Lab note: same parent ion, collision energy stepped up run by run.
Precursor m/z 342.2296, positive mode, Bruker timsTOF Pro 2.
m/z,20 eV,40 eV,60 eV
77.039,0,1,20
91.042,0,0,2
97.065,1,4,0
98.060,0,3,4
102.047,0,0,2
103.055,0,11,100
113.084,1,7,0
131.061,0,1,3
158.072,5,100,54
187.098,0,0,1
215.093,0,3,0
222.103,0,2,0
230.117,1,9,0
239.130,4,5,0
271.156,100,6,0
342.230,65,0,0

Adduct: [M+H]+
Fragments: 271.156 C15H19N4O+; 158.072 C9H8N3+; 77.039 C6H5+
Formula: C19H27N5O
Smiles: COC1CC(CN2CCCC2)N(Cc2cnn(-c3ccccc3)n2)C1
Name: 4-{[(2S,4S)-4-methoxy-2-[(pyrrolidin-1-yl)methyl]pyrrolidin-1-yl]methyl}-2-phenyl-2H-1,2,3-triazole
